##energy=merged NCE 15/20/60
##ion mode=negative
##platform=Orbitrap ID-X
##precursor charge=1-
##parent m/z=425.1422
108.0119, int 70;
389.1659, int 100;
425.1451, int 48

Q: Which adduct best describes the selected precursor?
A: [M+Cl]-
Q: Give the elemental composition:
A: C19H26N4O3S
Q: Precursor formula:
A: C19H26ClN4O3S-
Q: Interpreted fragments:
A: 389.1659 C19H25N4O3S-, 108.0119 C2H6NO2S-
Q: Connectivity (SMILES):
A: CCNS(=O)(=O)c1ccc(C)c(C(=O)N2CCCCC2c2ccnn2C)c1
